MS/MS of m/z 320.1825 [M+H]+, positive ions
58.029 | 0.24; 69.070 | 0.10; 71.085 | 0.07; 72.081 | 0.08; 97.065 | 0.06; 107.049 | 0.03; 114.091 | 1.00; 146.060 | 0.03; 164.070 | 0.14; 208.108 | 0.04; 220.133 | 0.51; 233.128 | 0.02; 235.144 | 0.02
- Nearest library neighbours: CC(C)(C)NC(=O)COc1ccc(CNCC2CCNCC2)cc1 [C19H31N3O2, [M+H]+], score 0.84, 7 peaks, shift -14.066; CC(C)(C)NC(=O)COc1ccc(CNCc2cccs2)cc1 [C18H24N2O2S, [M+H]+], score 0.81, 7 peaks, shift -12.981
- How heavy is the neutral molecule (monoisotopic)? 319.1757
- Possible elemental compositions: C14H21N7O2 (-1.4 ppm), C9H24F3N7S (-4.3 ppm), C11H22FN7O3 (-5.0 ppm); 11 CHNOPSFCl formulas within 5 ppm
- Which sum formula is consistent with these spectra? C14H21N7O2
- What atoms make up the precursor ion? C14H22N7O2+
- Main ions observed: 220.133 C13H18NO2+, 164.070 C9H10NO2+, 114.091 C6H12NO+, 107.049 C7H7O+, 97.065 C6H9O+, 72.081 C4H10N+, 58.029 C2H4NO+
- Anyone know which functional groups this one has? amide; benzene ring
- Please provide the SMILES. CC(C)(C)NC(=O)COc1ccc(CNn2nnnc2N)cc1
- MS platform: Orbitrap ID-X
- Collision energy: NCE 30%
